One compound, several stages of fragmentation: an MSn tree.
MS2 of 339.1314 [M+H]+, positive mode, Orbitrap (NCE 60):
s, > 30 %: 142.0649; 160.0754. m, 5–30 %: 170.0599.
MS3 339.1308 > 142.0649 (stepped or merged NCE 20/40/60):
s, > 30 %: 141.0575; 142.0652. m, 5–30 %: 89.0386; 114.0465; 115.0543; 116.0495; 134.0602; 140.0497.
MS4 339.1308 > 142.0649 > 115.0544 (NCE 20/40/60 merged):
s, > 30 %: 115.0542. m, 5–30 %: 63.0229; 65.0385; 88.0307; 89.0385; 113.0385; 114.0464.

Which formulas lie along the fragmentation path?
C17H18F3N2O2+ -(C7H10F3NO2)-> C10H8N+ -(CHN)-> C9H7+
Formula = C17H17F3N2O2
Name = 1-[4-hydroxy-4-(trifluoromethyl)piperidin-1-yl]-2-(quinolin-8-yl)ethan-1-one
Smiles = O=C(Cc1cccc2cccnc12)N1CCC(O)(C(F)(F)F)CC1
